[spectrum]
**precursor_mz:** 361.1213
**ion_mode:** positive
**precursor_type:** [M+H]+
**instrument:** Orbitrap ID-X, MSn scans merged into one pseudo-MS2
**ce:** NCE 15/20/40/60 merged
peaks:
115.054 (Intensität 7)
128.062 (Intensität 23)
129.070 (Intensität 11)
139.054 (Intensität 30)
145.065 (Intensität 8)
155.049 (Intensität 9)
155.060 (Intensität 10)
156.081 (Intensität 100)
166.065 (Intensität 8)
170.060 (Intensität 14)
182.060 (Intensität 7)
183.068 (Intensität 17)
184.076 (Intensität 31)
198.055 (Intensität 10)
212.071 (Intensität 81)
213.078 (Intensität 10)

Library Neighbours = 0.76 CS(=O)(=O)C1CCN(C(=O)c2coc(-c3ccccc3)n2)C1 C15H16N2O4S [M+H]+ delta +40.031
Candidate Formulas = C18H20N2O4S (-1.0 ppm), C18H17F5O2 (-2.4 ppm), C13H20F4N2O3S (+2.6 ppm), C8H22Cl2N10S (+3.8 ppm); 56 CHNOPSFCl formulas within 5 ppm
Formula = C18H20N2O4S
Fragments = 212.071 C13H10NO2+; 184.076 C12H10NO+; 170.060 C11H8NO+; 156.081 C11H10N+; 139.054 C11H7+
Smiles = COc1cc2c(cc1NS(=O)(=O)N1CCCCC1)oc1ccccc12
